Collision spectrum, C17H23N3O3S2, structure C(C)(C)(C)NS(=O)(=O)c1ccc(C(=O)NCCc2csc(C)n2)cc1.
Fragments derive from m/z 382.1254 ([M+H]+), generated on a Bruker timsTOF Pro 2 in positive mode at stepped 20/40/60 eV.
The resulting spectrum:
m/e|I(rel)
75.0232|12
85.0109|23
92.0496|6
93.0338|8
120.0447|19
121.0288|28
126.0376|67
138.9851|8
156.0116|8
184.0068|100
240.0694|20
326.0630|19
382.1264|99
Ion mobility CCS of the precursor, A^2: 200.8
